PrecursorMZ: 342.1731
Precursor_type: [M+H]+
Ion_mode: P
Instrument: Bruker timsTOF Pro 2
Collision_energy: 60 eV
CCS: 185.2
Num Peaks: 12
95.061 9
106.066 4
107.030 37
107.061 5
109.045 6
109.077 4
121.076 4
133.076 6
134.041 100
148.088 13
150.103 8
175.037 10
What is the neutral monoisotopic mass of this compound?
341.1652
Product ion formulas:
150.103 C8H12N3+, 134.041 C8H5FN+, 133.076 C8H9N2+, 121.076 C7H9N2+, 109.045 C7H6F+, 107.061 C6H7N2+, 107.030 C7H4F+, 95.061 C5H7N2+
Peaks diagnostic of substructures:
109.045 = fluorobenzyl
Neutral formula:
C18H20FN5O
Give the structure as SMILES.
C1(c2ccnn2C)C(NCc2ccc(C#N)cc2F)CCC(=O)N1C
